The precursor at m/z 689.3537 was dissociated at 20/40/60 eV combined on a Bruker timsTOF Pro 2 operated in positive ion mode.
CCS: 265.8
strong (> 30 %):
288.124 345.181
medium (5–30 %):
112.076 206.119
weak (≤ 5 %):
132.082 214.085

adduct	[2M+H]+
neutral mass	344.1736
formula	C19H24N2O4
fragments	345.181 C19H25N2O4+; 288.124 C16H18NO4+; 206.119 C12H16NO2+; 132.082 C9H10N+; 112.076 C6H10NO+
smiles	CCOC(=O)C1CCN(C(=O)C2CC(=O)N(CC)C2)c2ccccc21
